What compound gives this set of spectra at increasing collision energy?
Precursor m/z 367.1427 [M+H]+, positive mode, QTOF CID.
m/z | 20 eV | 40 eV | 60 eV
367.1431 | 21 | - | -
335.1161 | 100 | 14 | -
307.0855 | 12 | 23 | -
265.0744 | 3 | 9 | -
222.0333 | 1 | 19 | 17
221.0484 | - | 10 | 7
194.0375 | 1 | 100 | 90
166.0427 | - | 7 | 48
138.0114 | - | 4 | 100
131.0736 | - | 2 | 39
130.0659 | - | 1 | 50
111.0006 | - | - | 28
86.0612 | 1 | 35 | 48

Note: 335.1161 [C17H20ClN2O3+] is the top peak at low CE, replaced by 138.0114 [C7H5ClN+] once the energy is high.
Q: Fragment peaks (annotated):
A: 335.1161 C17H20ClN2O3+, 307.0855 C15H16ClN2O3+, 194.0375 C10H9ClNO+, 166.0427 C9H9ClN+, 138.0114 C7H5ClN+, 131.0736 C9H9N+, 130.0659 C9H8N+, 111.0006 C6H4Cl+
Q: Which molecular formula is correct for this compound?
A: C18H23ClN2O4
Q: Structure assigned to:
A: 1-(4-chlorophenyl)-3-[3-(2-methoxyethyl)morpholine-4-carbonyl]pyrrolidin-2-one
Q: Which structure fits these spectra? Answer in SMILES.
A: COCCC1COCCN1C(=O)C1CCN(c2ccc(Cl)cc2)C1=O
